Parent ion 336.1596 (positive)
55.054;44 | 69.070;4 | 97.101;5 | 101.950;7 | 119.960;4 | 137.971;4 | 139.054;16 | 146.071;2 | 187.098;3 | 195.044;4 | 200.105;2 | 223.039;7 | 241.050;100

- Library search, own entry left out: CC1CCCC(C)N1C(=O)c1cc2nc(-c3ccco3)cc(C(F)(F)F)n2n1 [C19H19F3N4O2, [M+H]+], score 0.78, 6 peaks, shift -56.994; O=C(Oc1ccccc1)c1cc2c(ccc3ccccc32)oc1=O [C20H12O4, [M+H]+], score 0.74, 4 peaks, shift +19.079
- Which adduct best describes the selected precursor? [M+H]+
- Candidate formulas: C21H21NO3 (+0.5 ppm), C16H24F3NOS (-2.2 ppm), C18H22FNO4 (-2.9 ppm); 22 CHNOPSFCl formulas within 5 ppm
- Best-fit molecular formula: C21H21NO3
- 2D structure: CC1CCCCC1NC(=O)c1cc2c(ccc3ccccc32)oc1=O
- Instrument: Orbitrap ID-X
- CE: 60% (normalized)
